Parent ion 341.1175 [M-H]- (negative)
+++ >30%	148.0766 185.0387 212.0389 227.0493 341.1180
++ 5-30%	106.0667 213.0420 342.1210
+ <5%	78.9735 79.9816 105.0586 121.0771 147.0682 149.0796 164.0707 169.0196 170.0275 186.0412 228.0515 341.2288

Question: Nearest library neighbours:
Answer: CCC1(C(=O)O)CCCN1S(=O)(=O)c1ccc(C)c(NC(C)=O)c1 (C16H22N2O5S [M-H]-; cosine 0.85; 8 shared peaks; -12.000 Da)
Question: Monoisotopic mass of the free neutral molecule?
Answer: 342.1249
Question: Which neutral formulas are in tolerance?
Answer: C15H22N2O5S (-0.5 ppm), C13H16F2N6O3 (-1.2 ppm), C21H20F2S (-1.8 ppm), C13H21F3N2O3S (+6.7 ppm); 76 CHNOPSFCl formulas within 10 ppm
Question: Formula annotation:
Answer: C15H22N2O5S
Question: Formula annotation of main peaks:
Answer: 227.0493 C9H11N2O3S-; 212.0389 C9H10NO3S-; 185.0387 C7H9N2O2S-; 148.0766 C9H10NO-; 106.0667 C7H8N-; 79.9816 H2NO2S-
Question: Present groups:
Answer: carboxylic acid; amide; sulfonamide; benzene ring
Question: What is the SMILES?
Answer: CC(=O)Nc1cc(S(=O)(=O)NC(CC(C)C)C(=O)O)ccc1C
Question: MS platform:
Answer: Bruker timsTOF Pro 2
Question: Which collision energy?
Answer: stepped 20/40/60 eV
Question: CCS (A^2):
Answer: 177.4
